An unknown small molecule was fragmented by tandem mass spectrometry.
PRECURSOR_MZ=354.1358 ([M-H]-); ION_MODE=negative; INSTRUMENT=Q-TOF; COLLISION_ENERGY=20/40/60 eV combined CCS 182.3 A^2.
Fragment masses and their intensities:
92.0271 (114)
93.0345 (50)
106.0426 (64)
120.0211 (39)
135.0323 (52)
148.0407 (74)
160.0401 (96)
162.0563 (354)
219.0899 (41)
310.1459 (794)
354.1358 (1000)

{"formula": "C20H21NO5", "smiles": "O=C(O)CC1COCCN1C(=O)c1ccc(OCc2ccccc2)cc1", "name": "2-{4-[4-(benzyloxy)benzoyl]morpholin-3-yl}acetic acid"}
